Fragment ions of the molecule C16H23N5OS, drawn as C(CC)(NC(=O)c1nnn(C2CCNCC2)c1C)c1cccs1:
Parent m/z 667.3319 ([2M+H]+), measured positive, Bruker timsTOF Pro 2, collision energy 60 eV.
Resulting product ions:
'82.0656': 34 | '122.0955': 43 | '125.0434': 100 | '166.0311': 42
Collision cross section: 277.3
